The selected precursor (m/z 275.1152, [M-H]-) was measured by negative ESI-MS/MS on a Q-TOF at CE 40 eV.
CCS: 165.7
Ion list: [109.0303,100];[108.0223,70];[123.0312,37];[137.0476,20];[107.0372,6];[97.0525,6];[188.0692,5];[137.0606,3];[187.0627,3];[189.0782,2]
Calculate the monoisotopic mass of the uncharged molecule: 276.1222. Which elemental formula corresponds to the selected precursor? C13H15N4O3-. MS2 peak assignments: 137.0606 C8H9O2-; 137.0476 C5H5N4O-; 123.0312 C4H3N4O-; 109.0303 C6H5O2-; 108.0223 C4H2N3O-; 107.0372 C4H3N4-; 97.0525 C3H5N4-. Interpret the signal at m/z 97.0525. C3H5N4-. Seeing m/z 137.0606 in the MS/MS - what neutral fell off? C5H6N4O. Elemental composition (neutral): C13H16N4O3. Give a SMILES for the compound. CCOc1ccccc1OCC(=O)Nc1n[nH]c(C)n1.
